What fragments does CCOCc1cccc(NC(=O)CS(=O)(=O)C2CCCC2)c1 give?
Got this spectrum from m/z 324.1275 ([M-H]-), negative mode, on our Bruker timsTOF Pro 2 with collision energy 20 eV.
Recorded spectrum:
abundant: 147.048 [C6H11O2S-]	324.129 [C16H22NO4S-] | less abundant: 78.986 [CH3O2S-]	173.027 [C7H9O3S-]
